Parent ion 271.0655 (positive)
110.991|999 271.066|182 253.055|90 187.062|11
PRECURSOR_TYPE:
[M+H]+
Formulas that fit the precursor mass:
C13H10N4OS (+2.6 ppm), C18H7FN2 (-4.1 ppm), C10H8F2N4O3 (+6.6 ppm), C8H10F4N4S (+7.4 ppm), C15H11ClN2O (+8.3 ppm); 33 CHNOPSFCl formulas within 10 ppm
Neutral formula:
C13H10N4OS
Annotated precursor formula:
C13H11N4OS+
Loss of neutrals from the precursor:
H2O (water) to 253.055
Identified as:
N-[2-(1H-1,2,4-triazol-1-yl)phenyl]thiophene-2-carboxamide
Output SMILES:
O=C(Nc1ccccc1-n1cncn1)c1cccs1
Which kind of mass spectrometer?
Bruker timsTOF Pro 2
Which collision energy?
20 eV
Collision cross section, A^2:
159.8
